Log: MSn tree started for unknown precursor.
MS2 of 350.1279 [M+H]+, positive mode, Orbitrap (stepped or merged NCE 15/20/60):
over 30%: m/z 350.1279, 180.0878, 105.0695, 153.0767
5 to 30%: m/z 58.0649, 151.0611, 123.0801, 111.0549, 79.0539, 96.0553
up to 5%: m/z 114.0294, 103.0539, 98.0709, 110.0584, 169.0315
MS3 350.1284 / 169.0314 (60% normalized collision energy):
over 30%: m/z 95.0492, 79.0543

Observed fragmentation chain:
C15H20N5O3S+, minus C7H11N5O gives C8H9O2S+
formula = C15H19N5O3S
smiles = Cc1ccc(S(=O)(=O)NCc2nnc3n2CCN(C)C3=O)c(C)c1
